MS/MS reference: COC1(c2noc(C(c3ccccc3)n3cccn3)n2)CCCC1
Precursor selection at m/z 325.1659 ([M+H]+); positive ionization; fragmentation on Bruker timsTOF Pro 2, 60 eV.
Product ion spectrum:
moz <- c(67.055, 77.039, 89.039, 90.047, 99.081, 103.055, 104.051, 116.051, 118.042, 127.055, 128.063, 130.066, 131.063, 132.045, 157.078, 169.077)
h <- c(11, 22, 13, 38, 100, 31, 46, 11, 12, 11, 30, 32, 16, 15, 39, 14)
assignment <- c("C5H7+", "C6H5+", "C7H5+", "C7H6+", "C6H11O+", NA, NA, NA, NA, NA, NA, NA, "C8H7N2+", NA, "C10H9N2+", "C11H9N2+")
